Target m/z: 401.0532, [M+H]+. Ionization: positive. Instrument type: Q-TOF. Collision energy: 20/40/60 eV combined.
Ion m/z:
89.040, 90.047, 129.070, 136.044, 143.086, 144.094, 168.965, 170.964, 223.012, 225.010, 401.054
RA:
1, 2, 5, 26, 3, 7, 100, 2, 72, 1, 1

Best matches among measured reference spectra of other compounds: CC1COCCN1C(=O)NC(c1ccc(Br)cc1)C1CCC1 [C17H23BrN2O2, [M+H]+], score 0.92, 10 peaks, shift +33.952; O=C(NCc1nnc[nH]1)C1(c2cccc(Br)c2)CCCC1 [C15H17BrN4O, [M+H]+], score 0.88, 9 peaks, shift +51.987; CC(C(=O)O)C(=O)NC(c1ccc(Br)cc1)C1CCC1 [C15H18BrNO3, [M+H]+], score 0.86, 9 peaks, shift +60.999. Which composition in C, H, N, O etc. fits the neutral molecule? C16H21BrN2O3S. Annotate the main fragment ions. 223.012 C11H12Br+, 168.965 C7H6Br+, 144.094 C11H12+, 143.086 C11H11+, 136.044 C4H10NO2S+. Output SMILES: O=C(NC1CCS(=O)(=O)C1)NC(c1ccc(Br)cc1)C1CCC1.
